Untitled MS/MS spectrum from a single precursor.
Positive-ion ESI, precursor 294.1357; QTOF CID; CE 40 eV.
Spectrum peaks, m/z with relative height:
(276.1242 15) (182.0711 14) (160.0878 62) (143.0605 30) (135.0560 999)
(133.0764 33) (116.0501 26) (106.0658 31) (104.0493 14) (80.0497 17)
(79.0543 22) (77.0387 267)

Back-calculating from [M+H]+, 294.1357 - 1.0073 yields a neutral mass of 293.1284 Da.
Tolerance 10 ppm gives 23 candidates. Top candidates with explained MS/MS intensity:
C13H16FN5O2 -1.3 ppm, 99%
C16H15N5O +2.6 ppm, 100%
C14H20N3O2P -3.0 ppm, 98%
Formula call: C16H15N5O | +2.6 ppm | RDBE 12
Subformula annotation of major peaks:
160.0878 C9H10N3+, loss of C7H6N2O
143.0605 C9H7N2+, loss of C7H9N3O
135.0560 C7H7N2O+, loss of C9H9N3
77.0387 C6H5+, loss of C10H11N5O; phenyl
The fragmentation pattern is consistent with n1[nH]c(C2CC2)cc1C(=O)Nc1cnn(-c2ccccc2)c1, formula C16H15N5O.
